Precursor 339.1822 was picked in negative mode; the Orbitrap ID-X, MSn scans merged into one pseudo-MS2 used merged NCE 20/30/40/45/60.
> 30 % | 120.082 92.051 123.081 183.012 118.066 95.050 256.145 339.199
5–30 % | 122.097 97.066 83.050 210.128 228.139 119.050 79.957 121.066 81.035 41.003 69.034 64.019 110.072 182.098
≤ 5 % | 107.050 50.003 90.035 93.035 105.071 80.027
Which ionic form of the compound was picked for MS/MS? [M-H]-. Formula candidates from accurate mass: C19H32OS2 (+0.1 ppm), C14H25ClN8 (+1.2 ppm), C19H24N4O2 (-1.3 ppm), C16H30F2O3S (+3.2 ppm), C12H29FN6S2 (+4.6 ppm); 19 CHNOPSFCl formulas within 5 ppm. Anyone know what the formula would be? C19H24N4O2. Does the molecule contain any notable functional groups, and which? amide; alcohol; benzene ring. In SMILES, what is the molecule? O=C(NC1CC1)C(c1ccccc1)n1cc(C2(O)CCCCC2)nn1.
